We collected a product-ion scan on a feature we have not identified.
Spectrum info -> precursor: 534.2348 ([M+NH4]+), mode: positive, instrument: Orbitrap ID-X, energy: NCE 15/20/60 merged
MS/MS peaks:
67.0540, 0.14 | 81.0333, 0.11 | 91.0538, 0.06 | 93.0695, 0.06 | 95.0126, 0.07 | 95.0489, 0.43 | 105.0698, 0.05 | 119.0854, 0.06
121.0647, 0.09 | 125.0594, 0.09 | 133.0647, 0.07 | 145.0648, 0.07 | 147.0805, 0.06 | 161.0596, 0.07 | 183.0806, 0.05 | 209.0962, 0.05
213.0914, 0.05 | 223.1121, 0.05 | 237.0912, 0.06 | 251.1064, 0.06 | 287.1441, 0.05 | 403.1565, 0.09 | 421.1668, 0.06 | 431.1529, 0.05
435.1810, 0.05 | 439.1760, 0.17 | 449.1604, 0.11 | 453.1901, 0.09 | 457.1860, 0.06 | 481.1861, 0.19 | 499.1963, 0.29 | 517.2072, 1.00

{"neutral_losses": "H3N (ammonia from the adduct) to 517.2072", "formula": "C27H32O10", "class": "Fatty Acyls / Eicosanoids", "smiles": "COC(=O)C(O)C1C2(C)CC3(O)C(C(=O)C2O)C24OC25CC(=O)OC(c2ccoc2)C5(C)CCC4C13C"}
